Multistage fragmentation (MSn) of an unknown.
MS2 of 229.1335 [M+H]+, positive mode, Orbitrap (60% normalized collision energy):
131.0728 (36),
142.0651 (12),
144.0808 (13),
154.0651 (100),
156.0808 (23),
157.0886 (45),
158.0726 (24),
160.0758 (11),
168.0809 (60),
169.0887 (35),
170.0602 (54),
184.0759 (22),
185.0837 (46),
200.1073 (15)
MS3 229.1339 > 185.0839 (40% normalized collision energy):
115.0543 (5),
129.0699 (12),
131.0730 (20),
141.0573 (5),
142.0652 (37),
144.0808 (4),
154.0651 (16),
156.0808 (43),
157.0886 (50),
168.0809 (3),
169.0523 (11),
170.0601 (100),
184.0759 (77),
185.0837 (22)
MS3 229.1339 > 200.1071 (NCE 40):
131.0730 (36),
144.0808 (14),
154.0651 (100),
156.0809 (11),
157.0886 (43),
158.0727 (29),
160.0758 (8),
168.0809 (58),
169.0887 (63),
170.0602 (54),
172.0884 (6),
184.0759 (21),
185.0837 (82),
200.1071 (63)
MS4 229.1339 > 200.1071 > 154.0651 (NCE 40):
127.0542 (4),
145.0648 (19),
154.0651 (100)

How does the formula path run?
C14H17N2O+ -(C2H6N)-> C12H11NO+
C14H17N2O+ -(CH3N)-> C13H14NO+ -(C2H6O)-> C11H8N+
1. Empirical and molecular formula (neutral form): C14H16N2O
2. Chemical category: Indoles and derivatives / Indoles
3. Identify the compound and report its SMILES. COc1ccc2[nH]cc(C3=CCNCC3)c2c1
